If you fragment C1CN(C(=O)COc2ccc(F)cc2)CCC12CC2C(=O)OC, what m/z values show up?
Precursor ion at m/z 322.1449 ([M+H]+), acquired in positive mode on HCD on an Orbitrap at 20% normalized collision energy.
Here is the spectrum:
质荷比	相对强度	归属
109.0646	564	C7H9O+
138.0912	489	C8H12NO+
166.0663	129	C9H9FNO+
178.0862	999	C10H12NO2+
182.0611	258	C9H9FNO2+
262.1235	499	C15H17FNO2+
290.1188	775	C16H17FNO3+
322.1446	865	C17H21FNO4+
